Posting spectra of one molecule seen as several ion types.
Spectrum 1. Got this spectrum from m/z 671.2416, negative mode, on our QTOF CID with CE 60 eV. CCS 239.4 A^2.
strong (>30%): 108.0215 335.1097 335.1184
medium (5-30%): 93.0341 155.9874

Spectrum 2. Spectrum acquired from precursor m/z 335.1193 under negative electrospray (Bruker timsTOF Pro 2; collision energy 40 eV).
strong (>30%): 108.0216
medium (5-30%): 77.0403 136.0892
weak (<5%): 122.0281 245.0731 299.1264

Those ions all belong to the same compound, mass 336.1244 from 671.2416 as [2M-H]-; 336.1266 from 335.1193 as [M-H]-.
formula: C15H20N4O3S
fragments: from the [2M-H]- precursor, 335.1184 C15H19N4O3S-; 93.0341 C6H5O-
smiles: COc1ccccc1S(=O)(=O)N1CCC(c2n[nH]c(C)n2)CC1
